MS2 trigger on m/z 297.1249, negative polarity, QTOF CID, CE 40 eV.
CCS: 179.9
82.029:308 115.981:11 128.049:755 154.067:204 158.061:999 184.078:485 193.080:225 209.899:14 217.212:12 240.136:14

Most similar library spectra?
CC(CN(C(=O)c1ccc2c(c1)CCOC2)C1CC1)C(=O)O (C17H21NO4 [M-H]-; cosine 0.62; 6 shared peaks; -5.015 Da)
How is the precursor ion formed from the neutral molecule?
[M-H]-
MONOISOTOPIC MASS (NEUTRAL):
298.1317
From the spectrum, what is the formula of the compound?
C17H18N2O3
Q: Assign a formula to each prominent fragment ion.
193.080 C13H9N2-; 158.061 C10H8NO-; 82.029 C4H4NO-
2D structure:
CC(CN(C(=O)c1ccc2ncccc2c1)C1CC1)C(=O)O
